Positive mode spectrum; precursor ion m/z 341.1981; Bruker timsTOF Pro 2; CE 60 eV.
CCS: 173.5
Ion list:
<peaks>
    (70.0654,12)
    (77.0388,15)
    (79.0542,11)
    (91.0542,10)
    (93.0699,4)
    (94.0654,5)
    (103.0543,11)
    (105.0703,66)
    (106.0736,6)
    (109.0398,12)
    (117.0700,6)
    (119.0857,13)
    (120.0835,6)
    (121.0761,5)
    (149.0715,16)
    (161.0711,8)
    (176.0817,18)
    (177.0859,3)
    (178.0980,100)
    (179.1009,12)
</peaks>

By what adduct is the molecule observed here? [M+H]+
How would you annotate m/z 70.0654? C4H8N+
If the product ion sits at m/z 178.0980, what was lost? C10H13NO
Informative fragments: 91.0542 = benzyl/tropylium; 77.0388 = phenyl
So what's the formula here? C19H24N4O2
functional_groups: amide, benzene ring, piperidine, pyrazole
Propose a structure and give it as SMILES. Cc1ccc(CCC(=O)N2CCCC(c3cc(C(N)=O)[nH]n3)C2)cc1
